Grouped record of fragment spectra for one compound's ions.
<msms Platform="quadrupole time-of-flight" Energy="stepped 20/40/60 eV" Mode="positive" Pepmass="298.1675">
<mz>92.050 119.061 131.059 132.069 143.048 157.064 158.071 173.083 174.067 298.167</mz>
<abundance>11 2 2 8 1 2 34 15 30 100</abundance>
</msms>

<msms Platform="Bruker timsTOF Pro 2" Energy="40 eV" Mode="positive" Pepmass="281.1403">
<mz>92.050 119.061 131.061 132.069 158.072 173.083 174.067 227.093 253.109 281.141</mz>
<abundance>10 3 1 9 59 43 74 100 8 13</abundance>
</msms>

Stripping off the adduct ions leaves 297.1602 from 298.1675 as [M+H]+; 297.1596 from 281.1403 as [M+H-NH3]+.
{"formula": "C16H19N5O", "fragments": "from the [M+H]+ precursor, 173.083 C9H9N4+; 132.069 C8H8N2+", "smiles": "Cc1ccc2ncc(-c3noc(C4CCCC(N)C4)n3)n2c1"}
